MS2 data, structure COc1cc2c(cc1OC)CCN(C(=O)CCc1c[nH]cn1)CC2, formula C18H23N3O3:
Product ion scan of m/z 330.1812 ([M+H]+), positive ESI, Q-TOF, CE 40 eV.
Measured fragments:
123.0558 100 C6H7N2O+
81.0451 60 C4H5N2+
208.1339 41 C12H18NO2+
179.1073 36 C11H15O2+
95.0609 28 C5H7N2+
164.0838 15 C8H10N3O+
176.1077 8 C11H14NO+
191.1077 6 C12H15O2+
160.0885 3 C9H10N3+
176.0834 3 C9H10N3O+
CCS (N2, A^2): 168.2
